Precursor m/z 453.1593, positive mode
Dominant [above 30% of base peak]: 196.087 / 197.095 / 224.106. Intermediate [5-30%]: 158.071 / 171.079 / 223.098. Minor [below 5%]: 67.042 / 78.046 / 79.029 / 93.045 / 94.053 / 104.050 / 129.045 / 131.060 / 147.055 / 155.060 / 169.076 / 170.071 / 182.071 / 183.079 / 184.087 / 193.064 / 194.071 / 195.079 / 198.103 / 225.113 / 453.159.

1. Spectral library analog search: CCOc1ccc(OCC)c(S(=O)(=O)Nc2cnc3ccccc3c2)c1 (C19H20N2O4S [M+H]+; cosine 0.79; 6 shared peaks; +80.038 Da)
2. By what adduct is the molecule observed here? [M+H]+
3. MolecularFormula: C23H24N4O4S
4. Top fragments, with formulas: 223.098 C13H11N4+; 196.087 C12H10N3+
5. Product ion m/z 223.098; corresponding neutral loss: C10H14O4S
6. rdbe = 14
7. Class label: Organoheterocyclic compounds > Azoles > Imidazoles
8. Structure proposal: CCOc1ccc(S(=O)(=O)Nc2ccc(-c3cn4ccc(C)nc4n3)cc2)c(OCC)c1
9. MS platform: Orbitrap ID-X, MSn scans merged into one pseudo-MS2
10. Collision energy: stepped or merged NCE 20/40/45/60
